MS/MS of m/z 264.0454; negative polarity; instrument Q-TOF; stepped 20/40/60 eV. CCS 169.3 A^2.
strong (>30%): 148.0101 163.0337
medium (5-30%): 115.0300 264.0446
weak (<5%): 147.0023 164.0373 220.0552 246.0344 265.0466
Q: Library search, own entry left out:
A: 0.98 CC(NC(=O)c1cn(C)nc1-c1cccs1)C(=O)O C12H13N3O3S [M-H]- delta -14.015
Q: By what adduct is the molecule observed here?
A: [M-H]-
Q: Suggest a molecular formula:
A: C11H11N3O3S
Q: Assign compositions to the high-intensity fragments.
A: 246.0344 C11H8N3O2S-; 220.0552 C10H10N3OS-; 163.0337 C8H7N2S-; 148.0101 C7H4N2S-; 147.0023 C7H3N2S-
Q: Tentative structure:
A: Cn1cc(C(=O)NCC(=O)O)c(-c2cccs2)n1
